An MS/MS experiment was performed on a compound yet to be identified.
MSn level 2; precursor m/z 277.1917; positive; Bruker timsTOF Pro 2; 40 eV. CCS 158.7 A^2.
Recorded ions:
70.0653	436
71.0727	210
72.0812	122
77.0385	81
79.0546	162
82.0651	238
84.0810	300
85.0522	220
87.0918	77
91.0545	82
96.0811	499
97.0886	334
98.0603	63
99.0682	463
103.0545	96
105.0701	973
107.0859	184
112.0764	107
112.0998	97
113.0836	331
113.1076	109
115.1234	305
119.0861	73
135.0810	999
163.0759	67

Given [M+H]+, one obtains M = 277.1917 - 1.0073 = 276.1844 Da.
The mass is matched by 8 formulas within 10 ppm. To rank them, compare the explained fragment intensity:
C16H24N2O2 +2.3 ppm, 100%
C9H21FN8O +7.9 ppm, 64%
C13H25FN2O3 -1.8 ppm, 59%
Formula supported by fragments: C16H24N2O2, +2.3 ppm, RDBE 6.
Product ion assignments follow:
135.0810 C9H11O+, loss of C7H14N2O
113.0836 C6H11NO+, loss of C10H14NO
105.0701 C8H9+, loss of C8H16N2O2
99.0682 C5H9NO+, loss of C11H16NO
97.0886 C6H11N+, loss of C10H14NO2
96.0811 C6H10N+, loss of C10H15NO2
70.0653 C4H8N+, loss of C12H17NO2
Identified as Cc1ccc(C)c(OCC(=O)N2CCCN(C)CC2)c1 (molecular formula C16H24N2O2).
